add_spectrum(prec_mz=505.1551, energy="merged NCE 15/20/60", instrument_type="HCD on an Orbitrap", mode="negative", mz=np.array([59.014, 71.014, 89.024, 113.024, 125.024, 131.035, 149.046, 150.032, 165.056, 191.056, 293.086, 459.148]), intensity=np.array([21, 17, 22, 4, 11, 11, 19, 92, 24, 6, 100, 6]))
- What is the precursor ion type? [M+HCOO]-
- What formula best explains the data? C20H28O12
- Which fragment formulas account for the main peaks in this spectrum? 293.086 C11H17O9-, 165.056 C9H9O3-, 150.032 C8H6O3-, 89.024 C3H5O3-, 59.014 C2H3O2-
- Chemotaxonomic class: Organic oxygen compounds > Organooxygen compounds > Carbohydrates and carbohydrate conjugates
- Propose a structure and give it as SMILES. O1CC(O)C(O)C(O)C1OCC1OC(Oc2ccc(C(C)=O)cc2OC)C(O)C(O)C1O
- Library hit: Neolloydosin
